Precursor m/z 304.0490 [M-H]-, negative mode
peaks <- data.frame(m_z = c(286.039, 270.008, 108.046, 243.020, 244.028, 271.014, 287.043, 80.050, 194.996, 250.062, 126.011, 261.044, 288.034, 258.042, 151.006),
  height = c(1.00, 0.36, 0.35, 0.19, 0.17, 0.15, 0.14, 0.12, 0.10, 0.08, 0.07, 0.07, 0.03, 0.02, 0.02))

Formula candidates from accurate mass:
C14H12ClN3O3 (-1.5 ppm), C11H12FNO8 (+5.2 ppm), C8H17Cl2N3O5 (+5.7 ppm), C7H14F2N3O6P (-8.4 ppm); 58 CHNOPSFCl formulas within 10 ppm
Molecular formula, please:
C14H12ClN3O3
Annotation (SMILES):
c1(NC(=O)c2ccn(C)c(=O)c2)cc(Cl)ccc1C(N)=O
Instrument:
Bruker timsTOF Pro 2
Collision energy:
40 eV
Collision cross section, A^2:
169.1
